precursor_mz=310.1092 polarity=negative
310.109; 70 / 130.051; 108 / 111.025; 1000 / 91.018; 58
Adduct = [M-H]-
Candidate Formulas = C15H18FNO5 (-1.4 ppm), C10H19ClFN5O3 (+1.4 ppm), C16H22FNS2 (-4.2 ppm), C12H19F2NO6 (-5.0 ppm); 42 CHNOPSFCl formulas within 10 ppm
Formula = C15H18FNO5
Smiles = O=C(O)C1COCCN1C(=O)CCCOc1cccc(F)c1
Instrument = Bruker timsTOF Pro 2
Collision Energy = 20/40/60 eV combined
Ccs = 246.0
